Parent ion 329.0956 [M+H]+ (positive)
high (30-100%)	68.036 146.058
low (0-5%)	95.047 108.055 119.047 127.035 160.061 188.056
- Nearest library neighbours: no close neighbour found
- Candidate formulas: C15H10F2N6O (-0.3 ppm), C16H18ClFO4 (+1.7 ppm), C14H20ClF3OS (+2.4 ppm), C17H14ClFN4 (-2.4 ppm), C15H21O4PS (-4.6 ppm); 39 CHNOPSFCl formulas within 5 ppm
- Neutral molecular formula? C15H10F2N6O
- Product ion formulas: 127.035 C7H5F2+, 68.036 C3H4N2+
- Molecular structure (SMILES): O=c1n(Cc2ccc(F)c(F)c2)nc2c(-n3ccnc3)nccn12
- Name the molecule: 2-[(3,4-difluorophenyl)methyl]-8-(1H-imidazol-1-yl)-2H,3H-[1,2,4]triazolo[4,3-a]pyrazin-3-one
- MS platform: Orbitrap ID-X
- CE: 60% (normalized)
